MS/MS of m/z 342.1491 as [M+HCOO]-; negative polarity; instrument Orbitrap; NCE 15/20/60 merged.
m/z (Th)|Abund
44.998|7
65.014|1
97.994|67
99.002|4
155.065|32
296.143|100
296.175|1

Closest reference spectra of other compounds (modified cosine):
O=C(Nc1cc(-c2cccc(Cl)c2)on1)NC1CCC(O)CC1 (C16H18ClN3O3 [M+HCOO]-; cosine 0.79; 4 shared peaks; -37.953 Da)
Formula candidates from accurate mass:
C13H25ClFNO3 (+0.7 ppm), C14H23N3O2S (-0.7 ppm), C22H19N (-2.9 ppm); 10 CHNOPSFCl formulas within 5 ppm
So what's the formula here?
C14H23N3O2S
Label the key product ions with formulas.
296.143 C14H22N3O2S-, 155.065 C7H11N2S-, 99.002 C3H3N2S-, 97.994 C3H2N2S-
Mass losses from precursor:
CH2O2 (formic acid from the adduct) to 296.143
SMILES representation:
CC(C)(C)c1cnc(NC(=O)NC2CC(O)C2(C)C)s1
